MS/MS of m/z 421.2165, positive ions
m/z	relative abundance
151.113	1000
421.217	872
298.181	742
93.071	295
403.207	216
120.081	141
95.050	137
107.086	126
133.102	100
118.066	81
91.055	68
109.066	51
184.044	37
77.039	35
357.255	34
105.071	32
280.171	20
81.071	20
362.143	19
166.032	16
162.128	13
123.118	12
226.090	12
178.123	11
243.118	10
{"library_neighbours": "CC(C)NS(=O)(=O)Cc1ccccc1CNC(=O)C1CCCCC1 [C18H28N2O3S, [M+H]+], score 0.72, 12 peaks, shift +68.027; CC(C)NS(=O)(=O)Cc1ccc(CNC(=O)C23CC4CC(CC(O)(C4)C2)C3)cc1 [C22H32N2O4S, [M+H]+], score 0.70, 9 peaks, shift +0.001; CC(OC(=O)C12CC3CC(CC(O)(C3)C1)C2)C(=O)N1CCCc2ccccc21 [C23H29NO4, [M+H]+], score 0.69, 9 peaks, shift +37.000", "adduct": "[M+H]+", "candidate_formulas": "C18H35ClF2O6 (+0.5 ppm), C17H35F2O7P (+0.9 ppm), C22H32N2O4S (+2.2 ppm); 112 CHNOPSFCl formulas within 10 ppm", "formula": "C22H32N2O4S", "precursor_ion": "C22H33N2O4S+", "groups": "amide; alcohol; sulfonamide; benzene ring", "smiles": "CC(C)NS(=O)(=O)Cc1ccccc1CNC(=O)C12CC3CC(CC(O)(C3)C1)C2", "instrument": "Bruker timsTOF Pro 2", "collision_energy": "stepped 20/40/60 eV", "ccs": "199.2"}
